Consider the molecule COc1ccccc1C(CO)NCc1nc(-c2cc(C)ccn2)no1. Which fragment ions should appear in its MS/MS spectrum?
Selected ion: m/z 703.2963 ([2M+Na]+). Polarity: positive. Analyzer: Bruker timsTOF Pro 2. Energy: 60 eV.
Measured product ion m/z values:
141.0427	5
151.0770	3	C9H11O2+
184.0479	3	C8H7N3NaO+
184.0513	2	C10H6N3O+
202.0849	3	C10H13NNaO2+
363.1436	100	C18H20N4NaO3+
Ion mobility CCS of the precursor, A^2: 263.4
